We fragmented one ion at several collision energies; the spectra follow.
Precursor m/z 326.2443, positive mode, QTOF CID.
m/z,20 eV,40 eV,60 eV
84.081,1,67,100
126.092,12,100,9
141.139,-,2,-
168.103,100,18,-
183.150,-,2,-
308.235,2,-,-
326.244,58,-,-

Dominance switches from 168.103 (C9H14NO2+) to 84.081 (C5H10N+) across the collision energy range.
{"adduct": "[M+H]+", "fragments": "168.103 C9H14NO2+, 126.092 C7H12NO+, 84.081 C5H10N+", "formula": "C17H31N3O3", "smiles": "CC(=O)N1CCCCC1CC(=O)N1CCN(CC(C)(C)O)CC1", "name": "2-(1-acetylpiperidin-2-yl)-1-[4-(2-hydroxy-2-methylpropyl)piperazin-1-yl]ethan-1-one"}
